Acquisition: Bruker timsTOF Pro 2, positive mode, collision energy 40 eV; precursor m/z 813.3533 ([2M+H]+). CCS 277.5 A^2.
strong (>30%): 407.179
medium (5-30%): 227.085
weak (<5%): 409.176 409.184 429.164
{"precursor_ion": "C42H55F2N4O6S2+", "fragments": "227.085 C10H15N2O2S+", "formula": "C21H27FN2O3S", "smiles": "c1c(S(=O)(=O)N2CCC(O)(Cc3ccccc3F)CC2)ccc(C)c1N(C)C"}
